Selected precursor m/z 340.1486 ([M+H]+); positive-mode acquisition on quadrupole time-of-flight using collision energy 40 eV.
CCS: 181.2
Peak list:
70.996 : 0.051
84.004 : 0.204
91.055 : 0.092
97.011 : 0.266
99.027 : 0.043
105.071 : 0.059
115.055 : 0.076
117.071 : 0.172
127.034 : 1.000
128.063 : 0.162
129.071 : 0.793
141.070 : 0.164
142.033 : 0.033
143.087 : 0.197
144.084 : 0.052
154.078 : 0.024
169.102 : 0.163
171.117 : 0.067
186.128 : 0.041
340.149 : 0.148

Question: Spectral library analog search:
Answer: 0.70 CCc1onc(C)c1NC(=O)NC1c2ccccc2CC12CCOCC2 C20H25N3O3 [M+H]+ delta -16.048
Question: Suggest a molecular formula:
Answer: C19H21N3OS
Question: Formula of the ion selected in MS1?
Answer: C19H22N3OS+
Question: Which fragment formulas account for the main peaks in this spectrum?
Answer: 169.102 C13H13+, 143.087 C11H11+, 141.070 C11H9+, 129.071 C10H9+, 128.063 C10H8+, 127.034 C5H7N2S+, 117.071 C9H9+, 91.055 C7H7+
Question: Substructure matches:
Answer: amide, benzene ring
Question: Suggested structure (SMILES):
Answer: O=C(NC1C2CCC1Cc1ccccc1C2)c1snnc1C1CC1
